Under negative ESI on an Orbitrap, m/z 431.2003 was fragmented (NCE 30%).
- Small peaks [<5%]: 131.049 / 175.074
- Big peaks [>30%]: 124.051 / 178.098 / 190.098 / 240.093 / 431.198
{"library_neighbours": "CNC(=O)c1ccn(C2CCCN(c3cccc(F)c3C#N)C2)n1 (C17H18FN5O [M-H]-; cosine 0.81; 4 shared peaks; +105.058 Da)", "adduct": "[M-H]-", "candidate_formulas": "C16H27ClF2N10 (-0.2 ppm), C24H25FN6O (+0.4 ppm), C18H30ClF5N4 (-0.8 ppm), C14H32N4O11 (+1.9 ppm), C13H34Cl2N10S (+2.3 ppm); 69 CHNOPSFCl formulas within 5 ppm", "formula": "C24H25FN6O", "precursor_ion": "C24H24FN6O-", "class": "Organoheterocyclic compounds > Benzimidazoles", "groups": "benzene ring, piperidine, imidazole, pyrimidine, aryl fluoride", "smiles": "CN(c1nccc(=O)[nH]1)C1CCN(c2nc3ccccc3n2Cc2ccc(F)cc2)CC1", "name": "Mizolastine"}
